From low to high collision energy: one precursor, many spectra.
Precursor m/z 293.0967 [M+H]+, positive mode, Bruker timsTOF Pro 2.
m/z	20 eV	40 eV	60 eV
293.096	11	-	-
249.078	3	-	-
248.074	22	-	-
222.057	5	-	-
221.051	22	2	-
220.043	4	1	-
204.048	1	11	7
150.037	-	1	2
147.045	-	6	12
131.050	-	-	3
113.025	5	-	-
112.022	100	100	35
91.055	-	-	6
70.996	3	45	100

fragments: 248.074 C13H14NO2S+, 221.051 C11H11NO2S+, 204.048 C11H10NOS+, 147.045 C9H7O2+, 112.022 C5H6NS+
formula: C14H16N2O3S
smiles: Cc1nc(COc2ccc(OC(C)C(N)=O)cc2)cs1
